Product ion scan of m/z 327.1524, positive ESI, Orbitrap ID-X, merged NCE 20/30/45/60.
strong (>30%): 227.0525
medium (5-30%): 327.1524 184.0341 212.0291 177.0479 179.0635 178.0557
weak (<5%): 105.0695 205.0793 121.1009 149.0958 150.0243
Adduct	[M+H]+
Candidate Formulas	C11H18N8O4 (+0.1 ppm), C19H22N2OS (-0.5 ppm), C9H20F2N8OS (+0.7 ppm), C11H24ClFN6S (-1.4 ppm), C13H25Cl2FN4 (+3.4 ppm); 19 CHNOPSFCl formulas within 5 ppm
Formula	C19H22N2OS
Smiles	Cc1ccc(Sc2ccccc2C(=O)N2CCN(C)CC2)cc1
